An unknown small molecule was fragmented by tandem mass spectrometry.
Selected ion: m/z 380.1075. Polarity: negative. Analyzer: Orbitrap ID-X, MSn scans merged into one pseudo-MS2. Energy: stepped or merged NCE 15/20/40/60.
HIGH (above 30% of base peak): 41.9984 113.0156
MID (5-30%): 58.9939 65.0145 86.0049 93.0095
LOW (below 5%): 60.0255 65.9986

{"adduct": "[M-H]-", "formula": "C17H20FN3O4S", "smiles": "COc1cccc(S(=O)(=O)NC2CCC(Oc3ncc(F)cn3)CC2)c1"}
